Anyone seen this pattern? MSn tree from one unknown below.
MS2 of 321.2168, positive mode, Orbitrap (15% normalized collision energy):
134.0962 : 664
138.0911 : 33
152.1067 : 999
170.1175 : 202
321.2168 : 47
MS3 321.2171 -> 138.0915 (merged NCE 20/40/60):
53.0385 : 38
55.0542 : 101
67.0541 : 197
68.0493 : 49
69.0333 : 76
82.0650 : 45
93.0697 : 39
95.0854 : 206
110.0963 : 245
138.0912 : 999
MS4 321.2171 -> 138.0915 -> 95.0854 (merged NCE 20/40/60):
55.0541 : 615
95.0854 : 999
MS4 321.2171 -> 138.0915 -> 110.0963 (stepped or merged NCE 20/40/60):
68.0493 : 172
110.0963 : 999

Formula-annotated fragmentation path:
C18H29N2O3+ -(C10H17NO2)-> C8H12NO+ -(CHNO)-> C7H11+
C18H29N2O3+ -(C10H17NO2)-> C8H12NO+ -(CO)-> C7H12N+
Adduct	[M+H]+
Formula	C18H28N2O3
Smiles	c1cccc(C(O)C(C)NC(=O)C(C)C(OC)C2CCCN2)c1
Name	Dap-NE
